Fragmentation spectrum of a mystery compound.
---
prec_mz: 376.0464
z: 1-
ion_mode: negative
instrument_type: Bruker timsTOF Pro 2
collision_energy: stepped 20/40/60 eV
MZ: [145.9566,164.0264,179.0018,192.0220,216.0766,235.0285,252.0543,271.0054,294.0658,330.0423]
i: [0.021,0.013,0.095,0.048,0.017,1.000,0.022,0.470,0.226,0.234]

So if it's [M+HCOO]-, the molecule itself is 376.0464 - 44.9982 = 331.0482 Da.
How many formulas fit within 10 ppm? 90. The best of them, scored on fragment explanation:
C10H11FN5O5P 0.0 ppm, 100%
C11H11ClFN5O4 -0.5 ppm, 100%
C12H15ClN3O4P -2.0 ppm, 100%
C13H15Cl2N3O3 -2.6 ppm, 100%
C12H7ClFN9 -4.5 ppm, 100%
Both C13H15Cl2N3O3 and C12H7ClFN9 annotate the same product ions, yet the formula is C13H15Cl2N3O3 (-2.6 ppm, RDBE 7).
Major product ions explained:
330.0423 C13H14Cl2N3O3-, loss of formic acid from the adduct (CH2O2)
294.0658 C13H13ClN3O3-, loss of CH3ClO2
271.0054 C11H9Cl2N2O2-, loss of C3H7NO3
235.0285 C11H8ClN2O2-, loss of C3H8ClNO3
192.0220 C10H7ClNO-, loss of C4H9ClN2O4
179.0018 C8H4ClN2O-, loss of C6H12ClNO4
Answer: C13H15Cl2N3O3, NC(=O)CC1(O)CCCN(C(=O)c2c(Cl)cncc2Cl)C1
